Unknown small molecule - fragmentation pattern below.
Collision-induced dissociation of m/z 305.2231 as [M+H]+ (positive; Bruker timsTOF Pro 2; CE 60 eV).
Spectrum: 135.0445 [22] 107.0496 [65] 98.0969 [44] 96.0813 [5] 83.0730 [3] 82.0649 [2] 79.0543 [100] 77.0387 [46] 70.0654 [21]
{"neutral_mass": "304.2151", "precursor_ion": "C18H29N2O2+", "fragments": "135.0445 C8H7O2+, 107.0496 C7H7O+, 98.0969 C6H12N+, 79.0543 C6H7+, 77.0387 C6H5+", "diagnostic_ions": "77.0387 = phenyl", "formula": "C18H28N2O2", "rdbe": "6", "groups": "amide, tertiary amine, benzene ring, piperidine", "smiles": "C(C)(C)Oc1ccccc1CC(=O)N(C)C1CCN(C)CC1"}
